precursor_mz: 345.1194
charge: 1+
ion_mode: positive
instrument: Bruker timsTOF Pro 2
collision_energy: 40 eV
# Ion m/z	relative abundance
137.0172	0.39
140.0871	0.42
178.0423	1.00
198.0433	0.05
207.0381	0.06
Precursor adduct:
[M+H]+
Molecular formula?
C17H17FN4OS
Deduced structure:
Cc1nnc(SCC(=O)N(C)Cc2ccccc2F)c(C#N)c1C
